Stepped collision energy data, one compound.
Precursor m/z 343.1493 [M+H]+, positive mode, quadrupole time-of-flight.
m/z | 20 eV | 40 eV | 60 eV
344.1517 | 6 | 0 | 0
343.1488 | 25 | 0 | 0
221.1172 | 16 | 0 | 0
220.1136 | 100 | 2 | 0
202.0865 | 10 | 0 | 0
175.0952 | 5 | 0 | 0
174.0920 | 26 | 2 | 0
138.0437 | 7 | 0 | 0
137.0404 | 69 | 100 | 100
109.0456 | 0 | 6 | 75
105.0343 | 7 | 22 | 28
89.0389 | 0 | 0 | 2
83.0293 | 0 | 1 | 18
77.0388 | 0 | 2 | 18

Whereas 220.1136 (C13H15FNO+) is the most intense fragment under gentle conditions, 137.0404 (C8H6FO+) prevails under harsh ones.
- Major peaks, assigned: 220.1136 C13H15FNO+, 137.0404 C8H6FO+, 109.0456 C7H6F+, 77.0388 C6H5+
- What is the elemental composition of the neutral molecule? C16H23FN2O3S
- Assigned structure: CCN(C1CCN(C(=O)c2cc(C)ccc2F)CC1)S(C)(=O)=O
